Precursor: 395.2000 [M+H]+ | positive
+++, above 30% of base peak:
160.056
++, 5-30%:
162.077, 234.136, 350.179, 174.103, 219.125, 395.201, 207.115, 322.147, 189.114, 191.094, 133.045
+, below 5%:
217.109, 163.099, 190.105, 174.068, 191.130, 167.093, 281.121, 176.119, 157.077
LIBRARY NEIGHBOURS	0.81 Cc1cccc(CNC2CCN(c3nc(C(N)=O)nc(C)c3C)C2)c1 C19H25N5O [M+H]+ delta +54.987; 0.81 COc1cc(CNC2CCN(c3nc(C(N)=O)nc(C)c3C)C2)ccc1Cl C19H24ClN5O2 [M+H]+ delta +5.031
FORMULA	C21H23FN6O
FRAGMENTS	350.179 C20H21FN5+; 234.136 C11H16N5O+; 160.056 C10H7FN+
NEUTRAL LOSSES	CH3NO (formamide (or NH3 + CO)) to 350.179
SMILES	C(NC1CCN(c2nc(C(N)=O)nc(C)c2C)C1)c1cnc2c(F)cccc2c1
INSTRUMENT	Bruker timsTOF Pro 2
COLLISION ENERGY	40 eV
CCS	187.2
